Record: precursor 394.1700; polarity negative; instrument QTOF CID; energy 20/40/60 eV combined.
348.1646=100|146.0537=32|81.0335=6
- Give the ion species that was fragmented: [M+HCOO]-
- Formulas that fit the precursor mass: C19H25ClFN3 (-0.9 ppm), C17H21F2N5O (+1.1 ppm), C9H25F2N7O3S (+3.0 ppm), C20H20FN5 (+4.4 ppm), C16H23N5O4 (-9.2 ppm); 39 CHNOPSFCl formulas within 10 ppm
- what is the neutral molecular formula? C17H21F2N5O
- Major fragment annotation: 348.1646 C17H20F2N5O-, 146.0537 C5H6F2N3-, 81.0335 C5H5O-
- 2D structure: O=C(Nc1cnn(CC(F)F)c1)NC1CCCN(c2ccccc2)C1
- Exam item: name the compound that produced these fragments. 3-[1-(2,2-difluoroethyl)-1H-pyrazol-4-yl]-1-(1-phenylpiperidin-3-yl)urea
